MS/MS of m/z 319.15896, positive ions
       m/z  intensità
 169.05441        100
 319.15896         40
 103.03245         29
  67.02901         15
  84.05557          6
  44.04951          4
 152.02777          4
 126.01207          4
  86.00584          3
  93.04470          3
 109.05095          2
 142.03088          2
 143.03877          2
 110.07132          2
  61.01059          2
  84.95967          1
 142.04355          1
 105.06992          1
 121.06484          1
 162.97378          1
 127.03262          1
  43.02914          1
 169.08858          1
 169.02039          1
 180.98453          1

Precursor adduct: [M+H]+
Mass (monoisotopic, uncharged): 318.1514
Provide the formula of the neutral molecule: C16H22N4OS
Precursor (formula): C16H23N4OS+
Assign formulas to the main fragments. 169.05441 C6H9N4S+; 152.02777 C6H6N3S+; 126.01207 C4H4N3S+
What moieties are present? thioether, benzene ring, pyrimidine
Tentative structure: Cc1ccc(C(C)C)c(OCCSc2nc(N)cc(N)n2)c1
MS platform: Orbitrap ID-X
Collision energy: merged NCE 20/30/60
